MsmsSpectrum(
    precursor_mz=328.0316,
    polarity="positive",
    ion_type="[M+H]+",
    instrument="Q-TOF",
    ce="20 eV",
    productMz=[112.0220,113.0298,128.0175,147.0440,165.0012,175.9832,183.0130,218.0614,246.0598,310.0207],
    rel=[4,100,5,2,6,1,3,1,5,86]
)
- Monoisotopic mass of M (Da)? 327.0235
- Which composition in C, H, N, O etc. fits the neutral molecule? C13H13NO5S2
- Identify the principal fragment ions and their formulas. 310.0207 C13H12NO4S2+, 165.0012 C8H5O2S+, 113.0298 C5H7NS+, 112.0220 C5H6NS+
- Structure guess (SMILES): Cc1cc(C(=O)O)c(O)c(S(=O)(=O)Nc2cscc2C)c1
- Putative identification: 2-hydroxy-5-methyl-3-[(4-methylthiophen-3-yl)sulfamoyl]benzoic acid
